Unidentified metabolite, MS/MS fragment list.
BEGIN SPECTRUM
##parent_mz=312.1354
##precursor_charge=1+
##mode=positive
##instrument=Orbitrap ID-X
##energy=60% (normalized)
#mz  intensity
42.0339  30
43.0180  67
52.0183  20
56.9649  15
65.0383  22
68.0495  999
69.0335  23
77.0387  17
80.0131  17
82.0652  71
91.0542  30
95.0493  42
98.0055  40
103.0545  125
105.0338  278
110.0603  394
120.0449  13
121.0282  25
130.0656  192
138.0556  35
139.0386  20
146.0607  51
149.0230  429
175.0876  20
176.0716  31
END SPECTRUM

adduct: [M+H]+
neutral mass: 311.1270
precursor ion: C17H18N3O3+
fragments: 130.0656 C9H8N+, 110.0603 C6H8NO+, 68.0495 C4H6N+
formula: C17H17N3O3
rdbe: 11
groups: amide; benzene ring
smiles: Cc1noc(C)c1CC(=O)NCc1cc(-c2ccccc2)on1
